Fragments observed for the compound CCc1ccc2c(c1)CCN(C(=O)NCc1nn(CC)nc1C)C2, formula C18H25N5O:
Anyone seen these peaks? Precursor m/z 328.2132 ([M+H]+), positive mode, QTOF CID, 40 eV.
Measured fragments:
strong (over 30%) | 96.0562 [C4H6N3+] 124.0875 [C6H10N3+] 142.0657 [C10H8N+] 145.1018 [C11H13+] 160.0762 [C10H10NO+] 162.1284 [C11H16N+] 188.1078 [C12H14NO+]
medium (5 to 30%) | 170.0972 [C12H12N+]
Collision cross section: 187.9
